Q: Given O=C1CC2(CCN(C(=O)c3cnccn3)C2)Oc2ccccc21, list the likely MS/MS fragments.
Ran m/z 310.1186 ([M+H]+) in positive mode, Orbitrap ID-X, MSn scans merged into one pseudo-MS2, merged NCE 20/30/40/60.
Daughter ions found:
strong | 115.0540 [C9H7+]; 159.0802 [C11H11O+]; 187.0752 [C12H11O2+]; 310.1189 [C17H16N3O3+]
medium | 91.0540 [C7H7+]; 121.0281 [C7H5O2+]; 141.0696 [C11H9+]; 144.0567
